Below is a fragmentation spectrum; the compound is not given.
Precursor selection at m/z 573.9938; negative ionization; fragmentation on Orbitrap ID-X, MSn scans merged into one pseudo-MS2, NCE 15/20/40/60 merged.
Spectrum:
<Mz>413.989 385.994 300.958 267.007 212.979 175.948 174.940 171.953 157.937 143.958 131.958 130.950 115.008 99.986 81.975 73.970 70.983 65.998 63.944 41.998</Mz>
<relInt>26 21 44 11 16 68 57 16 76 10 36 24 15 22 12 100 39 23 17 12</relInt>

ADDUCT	[M-H]-
NEUTRAL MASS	575.0021
PRECURSOR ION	C17H16N7O8S4-
FRAGMENTS	175.948 C4H2NO3S2-, 157.937 C4NO2S2-, 131.958 C3H2NOS2-, 130.950 C3HNOS2-, 70.983 C2HNS-
DIAGNOSTIC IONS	41.998 = cyanate
FORMULA	C17H17N7O8S4
RDBE	13
CLASS	Lactams / Beta lactams
GROUPS	carboxylic acid; amide; lactam; methoxy; thioether
NAME	cefotetan
SMILES	N12C(=O)C(NC(=O)C3SC(=C(C(N)=O)C(=O)O)S3)(OC)C1SCC(CSc1nnnn1C)=C2C(=O)O
